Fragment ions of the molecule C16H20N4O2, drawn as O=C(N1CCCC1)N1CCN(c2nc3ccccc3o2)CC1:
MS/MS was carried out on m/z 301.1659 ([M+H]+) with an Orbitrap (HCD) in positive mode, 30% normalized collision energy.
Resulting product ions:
55.0541 (11) 98.0598 (100) 230.0927 (7) 301.1662 (5)
